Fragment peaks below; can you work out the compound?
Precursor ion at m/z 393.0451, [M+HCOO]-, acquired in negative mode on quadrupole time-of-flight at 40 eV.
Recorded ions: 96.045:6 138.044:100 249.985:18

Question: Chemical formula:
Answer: C16H17BrN2O2
Question: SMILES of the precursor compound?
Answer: Cc1cc(CC(=O)NC2(c3ccc(Br)cc3)CCC2)no1
